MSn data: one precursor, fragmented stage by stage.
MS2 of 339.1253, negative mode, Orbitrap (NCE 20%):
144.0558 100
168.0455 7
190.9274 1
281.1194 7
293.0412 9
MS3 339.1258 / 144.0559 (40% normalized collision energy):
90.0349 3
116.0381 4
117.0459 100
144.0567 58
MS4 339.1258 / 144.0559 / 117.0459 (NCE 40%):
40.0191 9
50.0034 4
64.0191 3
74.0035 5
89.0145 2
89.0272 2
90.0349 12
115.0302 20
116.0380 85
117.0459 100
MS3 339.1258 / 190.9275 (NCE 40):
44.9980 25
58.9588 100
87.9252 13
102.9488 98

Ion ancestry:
C18H16FN4O2-, minus C10H10FNO2 gives C8H6N3-, minus CHN gives C7H5N2-
adduct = [M-H]-
formula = C18H17FN4O2
smiles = c1cnccc1-c1cnn(CCNC(=O)COc2ccc(F)cc2)c1
